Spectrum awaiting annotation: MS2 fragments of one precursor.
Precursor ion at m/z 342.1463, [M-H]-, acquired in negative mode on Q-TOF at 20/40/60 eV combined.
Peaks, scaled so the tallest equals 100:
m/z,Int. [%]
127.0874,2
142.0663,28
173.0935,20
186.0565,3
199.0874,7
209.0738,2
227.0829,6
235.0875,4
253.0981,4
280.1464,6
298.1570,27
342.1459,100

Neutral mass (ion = [M-H]-): 342.1463 + 1.0073 = 343.1536 Da.
Accurate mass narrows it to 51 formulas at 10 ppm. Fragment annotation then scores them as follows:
C11H21N9O2S -0.9 ppm, 100%
C18H21N3O4 +1.1 ppm, 100%
C12H22N7O3P +4.1 ppm, 100%
Fragment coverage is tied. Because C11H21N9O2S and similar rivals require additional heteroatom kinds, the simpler C18H21N3O4 is chosen (+1.1 ppm; RDBE 10).
Fragment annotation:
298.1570 C17H20N3O2-, loss of carbon dioxide (CO2)
280.1464 C17H18N3O-, loss of CH2O3
253.0981 C15H13N2O2-, loss of C3H7NO2
235.0875 C15H11N2O-, loss of C3H9NO3
227.0829 C13H11N2O2-, loss of C5H9NO2
199.0874 C12H11N2O-, loss of C6H9NO3
173.0935 C7H13N2O3-, loss of C11H7NO
142.0663 C10H8N-, loss of C8H12N2O4
Proposed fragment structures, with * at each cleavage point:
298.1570 *CN(C)C1CN(C(=O)c2ccc(-c3ccccc3)[nH]2)CC1O
280.1464 *CN(C)C1CN(C(=O)c2ccc(-c3ccccc3)[nH]2)CC1*
253.0981 *C1CN(C(=O)c2ccc(-c3ccccc3)[nH]2)CC1O
235.0875 *C1CN(C(=O)c2ccc(-c3ccccc3)[nH]2)CC1*
Spectrum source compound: c1(C(=O)N2CC(O)C(N(C)CC(=O)O)C2)ccc(-c2ccccc2)[nH]1, C18H21N3O4.
